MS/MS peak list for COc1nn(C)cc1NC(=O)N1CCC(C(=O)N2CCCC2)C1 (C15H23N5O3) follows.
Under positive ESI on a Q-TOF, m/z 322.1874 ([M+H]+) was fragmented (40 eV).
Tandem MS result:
84.0814(24) (C5H10N+)
98.0606(100) (C5H8NO+)
126.0669(5) (C5H8N3O+)
140.1077(24) (C8H14NO+)
152.1073(2) (C9H14NO+)
154.0616(3) (C6H8N3O2+)
169.1339(4) (C9H17N2O+)
195.1134(26) (C10H15N2O2+)
CCS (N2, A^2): 251.6
